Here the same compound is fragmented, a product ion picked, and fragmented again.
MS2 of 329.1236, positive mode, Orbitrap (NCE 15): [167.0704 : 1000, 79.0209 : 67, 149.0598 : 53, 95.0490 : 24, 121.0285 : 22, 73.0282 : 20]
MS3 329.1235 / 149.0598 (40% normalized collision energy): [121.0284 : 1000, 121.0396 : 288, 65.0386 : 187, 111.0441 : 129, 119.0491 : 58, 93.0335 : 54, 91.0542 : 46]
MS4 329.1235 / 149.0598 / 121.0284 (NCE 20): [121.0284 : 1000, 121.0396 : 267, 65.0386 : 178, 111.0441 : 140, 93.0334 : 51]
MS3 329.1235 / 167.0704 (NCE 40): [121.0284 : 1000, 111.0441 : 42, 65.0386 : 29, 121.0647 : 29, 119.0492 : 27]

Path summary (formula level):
C15H21O8+, minus C6H12O6 gives C9H9O2+, minus C2H4 gives C7H5O2+
C15H21O8+, minus C6H10O5 gives C9H11O3+
1. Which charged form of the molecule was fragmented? [M+H]+
2. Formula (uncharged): C15H20O8
3. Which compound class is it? Fatty acyl glycosides
4. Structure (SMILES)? O=C(CCOC1OC(CO)C(O)C(O)C1O)c1ccc(O)cc1
5. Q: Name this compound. 1-(4-hydroxyphenyl)-3-[(2R,3R,4S,5S,6R)-3,4,5-trihydroxy-6-(hydroxymethyl)oxan-2-yl]oxypropan-1-one
